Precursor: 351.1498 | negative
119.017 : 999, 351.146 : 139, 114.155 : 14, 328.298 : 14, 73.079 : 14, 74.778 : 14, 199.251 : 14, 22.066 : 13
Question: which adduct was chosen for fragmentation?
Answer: [M-H]-
Question: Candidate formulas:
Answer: C17H30Cl2O3 (-0.4 ppm), C16H24N4O3S (+0.5 ppm), C14H26F2N4S2 (+1.1 ppm), C12H20N10OS (+8.1 ppm); 59 CHNOPSFCl formulas within 10 ppm
Question: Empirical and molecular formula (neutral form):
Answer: C16H24N4O3S
Question: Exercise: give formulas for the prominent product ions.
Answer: 119.017 C4H7O2S-
Question: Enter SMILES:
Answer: Cc1nn(C)c(C)c1C1OCCC1CNS(=O)(=O)CC1(C#N)CC1
Question: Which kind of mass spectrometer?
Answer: Bruker timsTOF Pro 2
Question: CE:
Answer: 40 eV
Question: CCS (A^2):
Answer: 203.2
